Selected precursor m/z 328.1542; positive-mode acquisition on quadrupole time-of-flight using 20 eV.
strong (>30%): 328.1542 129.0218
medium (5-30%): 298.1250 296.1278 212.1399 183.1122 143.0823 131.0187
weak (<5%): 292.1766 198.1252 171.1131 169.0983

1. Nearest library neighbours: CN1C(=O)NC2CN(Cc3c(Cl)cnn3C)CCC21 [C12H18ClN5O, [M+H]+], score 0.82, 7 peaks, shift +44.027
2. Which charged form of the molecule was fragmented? [M+H]+
3. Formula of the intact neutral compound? C14H22ClN5O2
4. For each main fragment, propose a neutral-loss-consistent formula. 296.1278 C13H19ClN5O+; 212.1399 C10H18N3O2+; 129.0218 C5H6ClN2+
5. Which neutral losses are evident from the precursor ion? CH4O (methanol) to 296.1278
6. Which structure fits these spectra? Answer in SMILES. COCCN1C(=O)NC2CN(Cc3c(Cl)cnn3C)CCC21
